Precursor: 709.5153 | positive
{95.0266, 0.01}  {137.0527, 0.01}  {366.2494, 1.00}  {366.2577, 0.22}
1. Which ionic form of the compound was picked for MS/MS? [2M+Na]+
2. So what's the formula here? C21H33N3O
3. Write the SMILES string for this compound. C1CN(CCC(=O)NC(C)c2ccc3c(c2)CCCC3)CCN1CC
4. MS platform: Bruker timsTOF Pro 2
5. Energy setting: 40 eV
6. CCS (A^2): 278.9
